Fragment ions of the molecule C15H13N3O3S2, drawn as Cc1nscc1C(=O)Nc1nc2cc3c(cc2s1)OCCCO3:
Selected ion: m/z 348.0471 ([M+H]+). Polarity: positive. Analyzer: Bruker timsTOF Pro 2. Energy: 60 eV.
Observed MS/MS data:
- + (≤ 5 %): 223.055 [C10H11N2O2S+]
- ++ (5–30 %): 98.006 [C4H4NS+]
- +++ (> 30 %): 126.001 [C5H4NOS+], 84.975
